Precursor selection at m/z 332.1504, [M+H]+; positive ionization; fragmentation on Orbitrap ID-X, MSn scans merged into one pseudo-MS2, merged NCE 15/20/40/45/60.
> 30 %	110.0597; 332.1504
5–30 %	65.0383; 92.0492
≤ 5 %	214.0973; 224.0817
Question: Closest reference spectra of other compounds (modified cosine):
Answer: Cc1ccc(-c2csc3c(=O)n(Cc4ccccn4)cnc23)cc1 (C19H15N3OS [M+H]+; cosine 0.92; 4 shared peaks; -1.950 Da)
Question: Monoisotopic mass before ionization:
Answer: 331.1433
Question: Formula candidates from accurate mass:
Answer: C15H22FNO6 (0.0 ppm), C12H27Cl2N3O3 (+0.5 ppm), C19H17N5O (-0.6 ppm), C11H19ClFN9 (-1.4 ppm), C16H18FN5O2 (-4.0 ppm); 22 CHNOPSFCl formulas within 5 ppm
Question: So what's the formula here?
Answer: C19H17N5O
Question: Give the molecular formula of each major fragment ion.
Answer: 92.0492 C6H6N+
Question: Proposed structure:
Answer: Cc1ccc(-n2ncc3c(=O)n(Cc4ccccn4)cnc32)c(C)c1
